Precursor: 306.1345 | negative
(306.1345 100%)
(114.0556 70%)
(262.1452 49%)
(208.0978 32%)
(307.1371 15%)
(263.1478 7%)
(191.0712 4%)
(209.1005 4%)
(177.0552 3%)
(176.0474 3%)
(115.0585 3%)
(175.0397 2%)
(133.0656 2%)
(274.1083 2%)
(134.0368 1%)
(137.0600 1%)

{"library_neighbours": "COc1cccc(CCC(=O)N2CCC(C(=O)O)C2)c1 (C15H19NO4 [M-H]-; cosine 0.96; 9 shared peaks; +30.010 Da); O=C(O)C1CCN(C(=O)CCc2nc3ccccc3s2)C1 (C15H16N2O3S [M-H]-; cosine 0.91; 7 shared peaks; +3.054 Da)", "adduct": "[M-H]-", "neutral_mass": "307.1420", "formula": "C16H21NO5", "fragments": "262.1452 C15H20NO3-, 208.0978 C11H14NO3-, 114.0556 C5H8NO2-", "smiles": "COc1cc(CCC(=O)N2CCC(C(=O)O)C2)cc(OC)c1", "instrument": "Bruker timsTOF Pro 2", "collision_energy": "stepped 20/40/60 eV", "ccs": "192.8"}
